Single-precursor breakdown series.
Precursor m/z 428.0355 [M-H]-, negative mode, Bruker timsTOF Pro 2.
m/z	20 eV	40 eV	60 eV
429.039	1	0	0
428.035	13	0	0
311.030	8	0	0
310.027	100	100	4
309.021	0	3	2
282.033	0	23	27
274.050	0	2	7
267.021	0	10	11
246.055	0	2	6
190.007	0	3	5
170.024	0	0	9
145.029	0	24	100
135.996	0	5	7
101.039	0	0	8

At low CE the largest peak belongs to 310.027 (C17H9ClNO3-); by high CE, 145.029 (C9H5O2-) is largest.
1. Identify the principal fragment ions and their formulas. 310.027 C17H9ClNO3-, 282.033 C16H9ClNO2-, 267.021 C16H8ClO2-, 145.029 C9H5O2-
2. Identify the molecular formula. C21H16ClNO5S
3. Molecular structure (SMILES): O=C1c2oc3ccccc3c(=O)c2C(c2ccc(Cl)cc2)N1C1CCS(=O)(=O)C1
